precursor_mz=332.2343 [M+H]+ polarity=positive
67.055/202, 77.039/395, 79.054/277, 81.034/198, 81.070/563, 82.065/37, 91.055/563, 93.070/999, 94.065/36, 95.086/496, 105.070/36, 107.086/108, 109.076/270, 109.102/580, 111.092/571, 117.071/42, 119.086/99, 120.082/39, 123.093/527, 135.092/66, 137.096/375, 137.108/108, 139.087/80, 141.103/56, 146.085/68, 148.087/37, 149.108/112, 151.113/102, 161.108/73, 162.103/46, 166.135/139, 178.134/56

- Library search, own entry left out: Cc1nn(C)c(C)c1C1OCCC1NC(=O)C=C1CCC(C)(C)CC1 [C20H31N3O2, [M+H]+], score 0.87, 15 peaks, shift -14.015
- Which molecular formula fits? C19H29N3O2
- Assign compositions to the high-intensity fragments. 111.092 C6H11N2+; 109.102 C8H13+; 93.070 C7H9+
- Elucidated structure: C1(c2c(C)nn(C)c2C)OCCC1NC(=O)C=C1CCC(C)CC1
- State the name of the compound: 2-(4-methylcyclohexylidene)-N-[(2R,3S)-2-(1,3,5-trimethyl-1H-pyrazol-4-yl)oxolan-3-yl]acetamide
- Instrument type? Bruker timsTOF Pro 2
- Collision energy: 60 eV
